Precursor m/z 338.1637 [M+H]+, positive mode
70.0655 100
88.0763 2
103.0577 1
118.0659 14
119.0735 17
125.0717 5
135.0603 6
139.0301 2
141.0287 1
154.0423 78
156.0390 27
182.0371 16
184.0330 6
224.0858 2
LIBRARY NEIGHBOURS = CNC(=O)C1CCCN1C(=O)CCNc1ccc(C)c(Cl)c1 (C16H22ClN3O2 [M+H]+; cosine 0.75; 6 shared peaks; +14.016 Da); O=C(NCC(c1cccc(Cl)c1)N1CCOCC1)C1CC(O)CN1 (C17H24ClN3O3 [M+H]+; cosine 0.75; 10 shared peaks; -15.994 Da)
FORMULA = C17H24ClN3O2
SMILES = O=C(NCC(c1cccc(Cl)c1)N1CCOCC1)C1CCCN1
INSTRUMENT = Bruker timsTOF Pro 2
COLLISION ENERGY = 40 eV
CCS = 180.5
